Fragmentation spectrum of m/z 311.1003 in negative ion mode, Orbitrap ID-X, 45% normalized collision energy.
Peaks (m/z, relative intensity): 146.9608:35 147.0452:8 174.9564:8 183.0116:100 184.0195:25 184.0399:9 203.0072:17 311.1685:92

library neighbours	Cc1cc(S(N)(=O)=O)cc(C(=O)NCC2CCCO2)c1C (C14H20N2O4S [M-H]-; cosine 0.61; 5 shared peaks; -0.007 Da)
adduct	[M-H]-
neutral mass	312.1086
candidate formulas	C14H26Cl2OS (-1.8 ppm), C12H16N4O6 (+1.9 ppm), C15H15F3N2O2 (-3.2 ppm); 26 CHNOPSFCl formulas within 5 ppm
formula	C15H15F3N2O2
fragments	147.0452 C9H7O2-
